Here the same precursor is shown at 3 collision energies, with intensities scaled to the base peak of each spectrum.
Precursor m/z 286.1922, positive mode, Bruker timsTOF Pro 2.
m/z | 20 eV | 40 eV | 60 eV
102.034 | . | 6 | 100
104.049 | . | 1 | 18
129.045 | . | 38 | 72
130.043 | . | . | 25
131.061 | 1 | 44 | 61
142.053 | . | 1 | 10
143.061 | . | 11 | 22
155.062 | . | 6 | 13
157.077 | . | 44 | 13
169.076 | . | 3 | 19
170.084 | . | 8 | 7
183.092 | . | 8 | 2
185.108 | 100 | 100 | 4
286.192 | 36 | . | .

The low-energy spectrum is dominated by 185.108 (C12H13N2+), the high-energy spectrum by 102.034 (C7H4N+).
Question: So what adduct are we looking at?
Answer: [M+H]+
Question: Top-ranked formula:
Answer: C17H23N3O
Question: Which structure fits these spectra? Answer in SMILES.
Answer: CC1CN(C2CCN(c3ccc(C#N)cc3)CC2)CCO1
